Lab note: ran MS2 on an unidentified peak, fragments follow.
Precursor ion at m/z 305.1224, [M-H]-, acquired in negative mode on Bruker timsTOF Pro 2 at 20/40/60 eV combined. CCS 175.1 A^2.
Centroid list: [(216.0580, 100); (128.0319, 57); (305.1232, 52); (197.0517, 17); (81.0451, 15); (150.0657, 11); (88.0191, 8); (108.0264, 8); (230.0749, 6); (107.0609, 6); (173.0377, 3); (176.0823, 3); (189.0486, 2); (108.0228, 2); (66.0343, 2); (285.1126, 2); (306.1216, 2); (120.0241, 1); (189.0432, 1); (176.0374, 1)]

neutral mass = 306.1292
precursor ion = C15H15F2N4O-
fragments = 150.0657 C7H8N3O-; 128.0319 C6H4F2N-; 81.0451 C4H5N2-
formula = C15H16F2N4O
rdbe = 9
groups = amide; aniline nitrogen; benzene ring; piperazine; pyrazole; aryl fluoride
smiles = Cc1cc(C(=O)N2CCN(c3cc(F)ccc3F)CC2)[nH]n1
